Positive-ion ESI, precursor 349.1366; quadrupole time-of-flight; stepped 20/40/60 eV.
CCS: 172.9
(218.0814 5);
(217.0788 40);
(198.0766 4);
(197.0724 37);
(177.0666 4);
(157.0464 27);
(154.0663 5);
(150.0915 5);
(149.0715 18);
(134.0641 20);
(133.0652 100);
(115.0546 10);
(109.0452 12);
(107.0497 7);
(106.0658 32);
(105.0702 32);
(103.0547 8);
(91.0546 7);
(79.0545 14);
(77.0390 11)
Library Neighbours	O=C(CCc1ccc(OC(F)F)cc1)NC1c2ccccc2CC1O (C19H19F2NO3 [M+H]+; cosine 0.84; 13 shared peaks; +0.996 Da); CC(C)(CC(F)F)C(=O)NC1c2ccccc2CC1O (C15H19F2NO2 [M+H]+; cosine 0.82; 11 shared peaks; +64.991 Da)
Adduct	[M+H]+
Candidate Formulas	C18H18F2N2O3 (+2.2 ppm), C11H23F3N4OS2 (+8.0 ppm), C13H16F4N6O (-8.2 ppm); 84 CHNOPSFCl formulas within 10 ppm
Formula	C18H18F2N2O3
Fragments	217.0788 C9H11F2N2O2+, 197.0724 C9H10FN2O2+, 157.0464 C8H7F2O+, 133.0652 C9H9O+, 105.0702 C8H9+
Groups	alcohol; urea; benzene ring
Smiles	O=C(NCc1cccc(OC(F)F)c1)NC1c2ccccc2CC1O
